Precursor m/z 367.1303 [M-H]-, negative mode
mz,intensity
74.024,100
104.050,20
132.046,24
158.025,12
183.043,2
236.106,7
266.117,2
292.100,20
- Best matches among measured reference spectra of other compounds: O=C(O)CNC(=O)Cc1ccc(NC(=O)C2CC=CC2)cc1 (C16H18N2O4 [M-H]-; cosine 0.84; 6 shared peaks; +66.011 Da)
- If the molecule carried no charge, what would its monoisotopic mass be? 368.1372
- Elemental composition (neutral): C20H20N2O5
- Best-matching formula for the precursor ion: C20H19N2O5-
- What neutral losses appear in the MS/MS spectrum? C2H5NO2 (glycine) to 292.100
- Rings/DBs: 12
- Proposed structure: O=C(O)CNC(=O)Cc1ccc(NC(=O)C2OCCc3ccccc32)cc1
- Instrument: Bruker timsTOF Pro 2
- CE: 40 eV
- Collision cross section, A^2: 184.3
